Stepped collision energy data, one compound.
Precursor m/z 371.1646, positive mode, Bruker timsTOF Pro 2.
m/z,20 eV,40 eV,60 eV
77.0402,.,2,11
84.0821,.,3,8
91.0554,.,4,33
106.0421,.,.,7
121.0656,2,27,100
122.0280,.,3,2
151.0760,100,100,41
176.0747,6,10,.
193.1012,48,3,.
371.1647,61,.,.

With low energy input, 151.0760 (C9H11O2+) is the prominent product ion; with high energy input, 121.0656 (C8H9O+) is.
Precursor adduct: [M+H]+
Provide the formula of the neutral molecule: C17H26N2O5S
Give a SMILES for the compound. CCS(=O)(=O)N1CCC(NC(=O)Cc2ccc(OC)cc2OC)CC1
